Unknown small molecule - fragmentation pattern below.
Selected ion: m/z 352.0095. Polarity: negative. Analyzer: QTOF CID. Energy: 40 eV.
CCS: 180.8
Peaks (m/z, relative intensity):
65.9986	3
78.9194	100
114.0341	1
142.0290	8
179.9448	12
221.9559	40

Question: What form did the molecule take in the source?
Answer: [M-H]-
Question: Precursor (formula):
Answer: C17H11BrN3O-
Question: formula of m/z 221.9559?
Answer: C9H5BrNO-
Question: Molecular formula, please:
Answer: C17H12BrN3O
Question: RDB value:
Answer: 13
Question: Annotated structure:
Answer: N#Cc1ccc(NCc2ncc(-c3cccc(Br)c3)o2)cc1
